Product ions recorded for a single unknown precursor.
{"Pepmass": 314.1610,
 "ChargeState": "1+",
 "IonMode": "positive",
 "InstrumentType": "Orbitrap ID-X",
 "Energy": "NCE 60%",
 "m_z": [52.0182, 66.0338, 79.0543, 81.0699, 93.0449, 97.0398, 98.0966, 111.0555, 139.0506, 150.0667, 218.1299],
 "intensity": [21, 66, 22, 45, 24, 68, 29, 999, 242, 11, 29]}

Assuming [M+H]+, subtracting the adduct gives 314.1610 - 1.0073 = 313.1537 Da for the neutral.
We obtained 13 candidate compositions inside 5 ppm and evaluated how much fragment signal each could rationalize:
C16H19N5O2 -0.5 ppm, 100%
C11H19F4N5O +3.7 ppm, 80%
C13H20FN5O3 -4.1 ppm, 100%
Candidate C16H19N5O2 preferred (-0.5 ppm, RDBE 10); candidates such as C13H20FN5O3 achieve the same coverage only with more heteroatom kinds.
Given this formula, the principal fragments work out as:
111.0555 C5H7N2O+, loss of C11H13N3O
97.0398 C4H5N2O+, loss of C12H15N3O
81.0699 C6H9+, loss of C10H11N5O2
66.0338 C4H4N+, loss of C12H16N4O2
Explained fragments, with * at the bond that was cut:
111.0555 *COc1ncccn1
97.0398 *Oc1ncccn1
Candidate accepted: c1(C(=O)N2CCC(COc3ncccn3)CC2)cnc(C)cn1, C16H19N5O2.
